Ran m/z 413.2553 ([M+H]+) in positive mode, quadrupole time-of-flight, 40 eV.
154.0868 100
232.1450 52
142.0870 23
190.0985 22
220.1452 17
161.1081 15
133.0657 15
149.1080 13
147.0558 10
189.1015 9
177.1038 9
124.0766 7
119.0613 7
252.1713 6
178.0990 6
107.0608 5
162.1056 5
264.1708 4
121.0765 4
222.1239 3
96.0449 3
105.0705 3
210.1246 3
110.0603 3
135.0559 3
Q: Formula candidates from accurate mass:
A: C23H32N4O3 (+1.4 ppm), C18H32F4N4O2 (+4.6 ppm), C17H37FN4O4S (-9.5 ppm); 61 CHNOPSFCl formulas within 10 ppm
Q: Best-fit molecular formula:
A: C23H32N4O3
Q: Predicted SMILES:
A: COCCN1C(=O)CC(CNC(=O)c2cc(C)cc(C)c2)C1c1cnn(C(C)C)c1
